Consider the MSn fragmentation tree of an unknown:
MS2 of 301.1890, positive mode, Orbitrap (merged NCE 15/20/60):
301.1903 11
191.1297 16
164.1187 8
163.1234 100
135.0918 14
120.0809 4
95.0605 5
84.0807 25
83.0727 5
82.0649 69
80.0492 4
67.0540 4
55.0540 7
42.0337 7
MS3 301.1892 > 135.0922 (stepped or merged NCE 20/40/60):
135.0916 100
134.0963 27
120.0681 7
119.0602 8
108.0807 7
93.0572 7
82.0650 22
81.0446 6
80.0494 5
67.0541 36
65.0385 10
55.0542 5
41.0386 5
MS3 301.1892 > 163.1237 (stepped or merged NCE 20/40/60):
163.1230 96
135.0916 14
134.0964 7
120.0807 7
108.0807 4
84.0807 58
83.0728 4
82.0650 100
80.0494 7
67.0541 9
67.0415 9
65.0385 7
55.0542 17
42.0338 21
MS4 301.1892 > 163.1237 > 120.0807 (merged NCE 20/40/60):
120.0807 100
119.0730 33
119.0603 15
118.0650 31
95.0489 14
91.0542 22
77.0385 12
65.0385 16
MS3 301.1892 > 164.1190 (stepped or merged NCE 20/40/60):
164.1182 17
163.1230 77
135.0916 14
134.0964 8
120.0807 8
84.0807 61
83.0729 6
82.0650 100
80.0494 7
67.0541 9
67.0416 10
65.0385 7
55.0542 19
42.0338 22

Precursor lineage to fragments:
C14H21N8+ -(C6H10N6)-> C8H11N2+
C14H21N8+ -(C5H7N5)-> C9H14N3+
Q: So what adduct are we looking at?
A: [M+H]+
Q: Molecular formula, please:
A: C14H20N8
Q: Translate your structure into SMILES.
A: c1c(C2CC2)nnn1C1CCN(Cc2nnnn2C2CC2)C1
